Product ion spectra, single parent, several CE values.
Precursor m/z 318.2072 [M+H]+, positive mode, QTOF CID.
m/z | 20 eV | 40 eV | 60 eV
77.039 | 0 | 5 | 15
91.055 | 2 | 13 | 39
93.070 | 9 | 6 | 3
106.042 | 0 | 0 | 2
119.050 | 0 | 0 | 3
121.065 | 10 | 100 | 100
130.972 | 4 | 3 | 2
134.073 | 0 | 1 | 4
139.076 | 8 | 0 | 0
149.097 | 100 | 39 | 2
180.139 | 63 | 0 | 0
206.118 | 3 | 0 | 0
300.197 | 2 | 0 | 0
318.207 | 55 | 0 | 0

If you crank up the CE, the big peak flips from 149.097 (C10H13O+) to 121.065 (C8H9O+).
Q: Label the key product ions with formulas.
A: 180.139 C11H18NO+; 149.097 C10H13O+; 121.065 C8H9O+; 91.055 C7H7+; 77.039 C6H5+
Q: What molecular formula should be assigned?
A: C19H27NO3
Q: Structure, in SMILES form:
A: COc1ccc(CC(C)N(C)C(=O)C2CC23CCOCC3)cc1
